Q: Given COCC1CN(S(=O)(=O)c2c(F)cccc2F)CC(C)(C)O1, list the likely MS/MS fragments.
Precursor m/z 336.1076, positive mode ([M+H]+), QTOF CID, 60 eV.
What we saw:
strong (>30%): 84.0813
medium (5-30%): 101.0197 113.0203 129.0151 141.0265
weak (<5%): 160.9874 176.9829
Ion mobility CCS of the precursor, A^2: 167.3
